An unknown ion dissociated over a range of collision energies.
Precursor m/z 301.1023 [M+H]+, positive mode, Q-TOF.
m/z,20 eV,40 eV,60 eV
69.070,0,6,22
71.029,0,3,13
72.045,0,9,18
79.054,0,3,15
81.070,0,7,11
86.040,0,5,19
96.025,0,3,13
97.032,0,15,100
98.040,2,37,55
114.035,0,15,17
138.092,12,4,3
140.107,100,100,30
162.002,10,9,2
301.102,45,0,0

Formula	C13H17FN2O3S
Smiles	O=S(=O)(c1cncc(F)c1)N1CCOC2CCCCC21
